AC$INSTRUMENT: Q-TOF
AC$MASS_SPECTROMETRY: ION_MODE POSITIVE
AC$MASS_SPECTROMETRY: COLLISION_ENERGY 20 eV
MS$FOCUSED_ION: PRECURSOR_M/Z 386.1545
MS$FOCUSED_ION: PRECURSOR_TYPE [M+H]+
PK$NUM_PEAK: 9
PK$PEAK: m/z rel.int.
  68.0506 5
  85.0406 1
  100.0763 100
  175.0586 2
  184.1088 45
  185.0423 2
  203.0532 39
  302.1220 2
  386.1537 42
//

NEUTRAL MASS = 385.1460
PRECURSOR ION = C20H24N3O3S+
FRAGMENTS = 203.0532 C12H11OS+; 184.1088 C8H14N3O2+; 100.0763 C5H10NO+
FORMULA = C20H23N3O3S
RDBE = 11
GROUPS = amide, methoxy, benzene ring, pyrrolidine, thiophene
SMILES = COC1CC(c2nnc(C)o2)N(C(=O)CCCc2csc3ccccc23)C1
